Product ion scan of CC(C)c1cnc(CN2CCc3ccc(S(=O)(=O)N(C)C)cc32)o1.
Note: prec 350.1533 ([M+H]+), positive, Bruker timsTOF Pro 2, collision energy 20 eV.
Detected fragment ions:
++ (5-30%): [239.086 [C11H15N2O2S+] 241.134 [C15H17N2O+] 350.154 [C17H24N3O3S+]]
+++ (30-100%): [124.076 [C7H10NO+] 305.096 [C15H17N2O3S+]]
Collision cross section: 180.9
